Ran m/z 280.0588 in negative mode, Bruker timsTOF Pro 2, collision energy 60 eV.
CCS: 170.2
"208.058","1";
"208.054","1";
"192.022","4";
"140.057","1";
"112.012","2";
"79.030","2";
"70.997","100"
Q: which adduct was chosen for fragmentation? [M-H]-. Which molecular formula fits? C12H15N3OS2. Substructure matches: amide; thiazole. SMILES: CC(C)c1nc(C)c(C(=O)Nc2ncc(C)s2)s1. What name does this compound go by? 4-methyl-N-(5-methyl-1,3-thiazol-2-yl)-2-(propan-2-yl)-1,3-thiazole-5-carboxamide.
